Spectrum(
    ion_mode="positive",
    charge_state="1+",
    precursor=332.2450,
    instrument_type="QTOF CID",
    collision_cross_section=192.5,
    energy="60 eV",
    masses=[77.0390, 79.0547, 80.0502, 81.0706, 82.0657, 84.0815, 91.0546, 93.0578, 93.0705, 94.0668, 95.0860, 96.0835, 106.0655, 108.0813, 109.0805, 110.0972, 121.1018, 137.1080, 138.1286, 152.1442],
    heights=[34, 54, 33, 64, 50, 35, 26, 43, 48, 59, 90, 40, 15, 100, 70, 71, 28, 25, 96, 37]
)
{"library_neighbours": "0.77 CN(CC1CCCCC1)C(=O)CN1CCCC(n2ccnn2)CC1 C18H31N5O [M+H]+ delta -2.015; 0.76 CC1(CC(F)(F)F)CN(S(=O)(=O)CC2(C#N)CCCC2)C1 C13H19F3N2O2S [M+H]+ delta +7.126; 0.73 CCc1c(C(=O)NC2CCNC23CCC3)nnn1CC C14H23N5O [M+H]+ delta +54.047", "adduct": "[M+H]+", "candidate_formulas": "C18H29N5O (+1.5 ppm), C16H34N3O2P (-3.4 ppm), C13H29F4N5 (+5.5 ppm), C17H33NO5 (+5.6 ppm); 9 CHNOPSFCl formulas within 10 ppm", "formula": "C18H29N5O", "groups": "amide, secondary amine, piperidine", "smiles": "O=C(Cn1cc(C2CCNCC2)nn1)N1CCCC2CCCCC21"}
